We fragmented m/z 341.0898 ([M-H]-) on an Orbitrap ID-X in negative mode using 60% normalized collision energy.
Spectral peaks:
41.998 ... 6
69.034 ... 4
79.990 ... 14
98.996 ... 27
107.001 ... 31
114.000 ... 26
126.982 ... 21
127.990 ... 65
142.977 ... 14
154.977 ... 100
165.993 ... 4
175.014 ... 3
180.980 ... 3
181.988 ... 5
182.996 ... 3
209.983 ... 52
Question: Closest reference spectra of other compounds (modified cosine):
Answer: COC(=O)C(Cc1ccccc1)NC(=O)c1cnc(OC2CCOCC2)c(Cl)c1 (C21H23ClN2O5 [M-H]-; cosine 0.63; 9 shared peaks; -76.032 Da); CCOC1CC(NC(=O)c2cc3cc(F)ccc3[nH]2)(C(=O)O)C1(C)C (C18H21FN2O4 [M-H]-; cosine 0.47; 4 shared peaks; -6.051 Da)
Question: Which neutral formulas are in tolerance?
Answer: C9H20ClN6O4P (-0.4 ppm), C14H16F2N4O2S (+2.6 ppm), C13H21ClF2N2O2S (-2.8 ppm), C15H19ClN2O5 (-3.4 ppm), C13H18ClF3N2O3 (+3.7 ppm); 42 CHNOPSFCl formulas within 5 ppm
Question: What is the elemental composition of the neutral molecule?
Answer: C15H19ClN2O5
Question: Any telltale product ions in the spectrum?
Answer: 41.998 = cyanate
Question: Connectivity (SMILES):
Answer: CCOC(=O)CNC(=O)c1cnc(OC2CCOCC2)c(Cl)c1
